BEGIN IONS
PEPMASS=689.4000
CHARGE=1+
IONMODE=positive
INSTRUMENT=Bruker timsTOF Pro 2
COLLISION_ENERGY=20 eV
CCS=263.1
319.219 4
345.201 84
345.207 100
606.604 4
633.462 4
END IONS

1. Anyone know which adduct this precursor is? [2M+H]+
2. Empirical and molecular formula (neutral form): C17H24N6O2
